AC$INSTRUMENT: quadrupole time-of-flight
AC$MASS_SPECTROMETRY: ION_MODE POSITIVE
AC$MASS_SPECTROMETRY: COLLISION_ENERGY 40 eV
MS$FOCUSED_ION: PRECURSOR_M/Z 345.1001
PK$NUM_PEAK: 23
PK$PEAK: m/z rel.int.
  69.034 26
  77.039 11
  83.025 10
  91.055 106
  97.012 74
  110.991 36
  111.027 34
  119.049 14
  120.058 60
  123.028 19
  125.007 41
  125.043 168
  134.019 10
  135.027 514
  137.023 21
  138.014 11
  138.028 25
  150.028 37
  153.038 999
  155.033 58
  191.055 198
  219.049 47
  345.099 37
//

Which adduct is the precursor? [M+H]+. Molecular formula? C14H15F3N4OS. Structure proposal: FC(F)(F)c1nnc2n1CCN(C(=O)c1sccc1C(C)C)C2.
